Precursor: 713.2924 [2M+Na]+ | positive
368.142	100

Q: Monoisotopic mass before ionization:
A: 345.1511
Q: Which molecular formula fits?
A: C18H23N3O2S
Q: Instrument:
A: Bruker timsTOF Pro 2
Q: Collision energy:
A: 60 eV
Q: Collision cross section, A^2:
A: 270.5
